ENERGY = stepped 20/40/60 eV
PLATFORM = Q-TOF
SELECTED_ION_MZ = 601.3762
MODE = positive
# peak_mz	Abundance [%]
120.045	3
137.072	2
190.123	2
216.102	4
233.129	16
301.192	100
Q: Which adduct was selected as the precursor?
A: [2M+H]+
Q: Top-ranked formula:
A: C18H24N2O2
Q: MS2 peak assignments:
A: 301.192 C18H25N2O2+; 233.129 C13H17N2O2+; 216.102 C13H14NO2+
Q: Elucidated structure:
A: CC1(C)CC1C(=O)Nc1ccc(C(=O)NC2CCCC2)cc1
